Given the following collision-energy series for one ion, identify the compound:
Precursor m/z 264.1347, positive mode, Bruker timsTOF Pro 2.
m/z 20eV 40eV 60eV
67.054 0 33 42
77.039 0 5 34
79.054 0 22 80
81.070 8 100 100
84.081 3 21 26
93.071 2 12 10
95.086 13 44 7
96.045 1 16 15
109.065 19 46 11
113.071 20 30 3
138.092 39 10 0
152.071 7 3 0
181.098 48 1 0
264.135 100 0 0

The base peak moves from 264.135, C13H18N3O3+, at the lowest energy to 81.070, C6H9+, at the highest.
{"adduct": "[M+H]+", "formula": "C13H17N3O3", "smiles": "Cc1cc(CN2C(=O)CC3(CCCC3)NC2=O)no1"}
